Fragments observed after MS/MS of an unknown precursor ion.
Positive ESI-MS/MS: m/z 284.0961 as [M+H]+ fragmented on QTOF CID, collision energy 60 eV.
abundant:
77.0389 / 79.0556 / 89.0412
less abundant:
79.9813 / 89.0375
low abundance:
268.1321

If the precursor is [M+H]+, then M = 284.0961 - 1.0073 = 283.0888 Da.
Accurate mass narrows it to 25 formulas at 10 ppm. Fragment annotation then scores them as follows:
C13H15ClFN3O +0.2 ppm, 99%
C12H15FN3O2P +0.8 ppm, 99%
C13H17NO4S +3.5 ppm, 99%
Fragment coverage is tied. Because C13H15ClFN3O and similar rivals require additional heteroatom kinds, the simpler C13H17NO4S is chosen (+3.5 ppm; RDBE 6).
Explaining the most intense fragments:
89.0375 C7H5+, loss of C6H13NO4S
79.9813 H2NO2S+, loss of C13H16O2
79.0556 C6H7+, loss of C7H11NO4S
77.0389 C6H5+, loss of C7H13NO4S; phenyl
Annotation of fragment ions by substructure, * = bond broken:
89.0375 *Cc1cccc(*)c1
79.9813 *NS(*)(=O)=O
79.0556 *c1cccc(*)c1
77.0389 *c1cccc(*)c1
Record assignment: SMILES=C=CCC(C)NS(=O)(=O)c1cccc(CC(=O)O)c1; formula=C13H17NO4S
